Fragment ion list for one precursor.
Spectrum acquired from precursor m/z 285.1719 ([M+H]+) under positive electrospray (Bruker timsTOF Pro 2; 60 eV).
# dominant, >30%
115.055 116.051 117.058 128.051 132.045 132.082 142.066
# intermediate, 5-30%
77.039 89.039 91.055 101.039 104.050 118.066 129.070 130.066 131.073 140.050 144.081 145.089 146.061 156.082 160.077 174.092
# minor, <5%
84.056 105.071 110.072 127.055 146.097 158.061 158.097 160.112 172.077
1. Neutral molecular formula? C16H20N4O
2. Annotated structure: Cn1nncc1C(=O)N1CCCC(C)(C)c2ccccc21
